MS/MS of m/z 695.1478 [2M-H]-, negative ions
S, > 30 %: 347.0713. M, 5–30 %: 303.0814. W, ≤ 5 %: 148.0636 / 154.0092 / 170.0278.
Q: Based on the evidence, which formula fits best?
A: C16H16N2O5S
Q: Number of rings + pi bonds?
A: 10
Q: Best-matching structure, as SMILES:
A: Cc1cc(S(=O)(=O)N(C)c2ccc(C(N)=O)cc2)ccc1C(=O)O
Q: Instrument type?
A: Bruker timsTOF Pro 2
Q: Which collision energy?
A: stepped 20/40/60 eV
Q: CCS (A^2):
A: 247.4
